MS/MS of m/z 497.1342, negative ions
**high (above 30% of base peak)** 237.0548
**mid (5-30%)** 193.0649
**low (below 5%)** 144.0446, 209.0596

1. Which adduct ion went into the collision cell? [M-H]-
2. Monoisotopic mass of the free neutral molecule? 498.1427
3. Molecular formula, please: C28H22N2O7
4. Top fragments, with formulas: 237.0548 C15H9O3-, 193.0649 C14H9O-
5. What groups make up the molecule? carboxylic acid, amide, phenol, benzene ring, indole
6. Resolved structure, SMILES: O=C(COc1ccc2c(-c3ccccc3)cc(=O)oc2c1)NC(Cc1c[nH]c2ccc(O)cc12)C(=O)O
7. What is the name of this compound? EiM07-29406
8. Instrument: Orbitrap ID-X
9. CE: NCE 60%
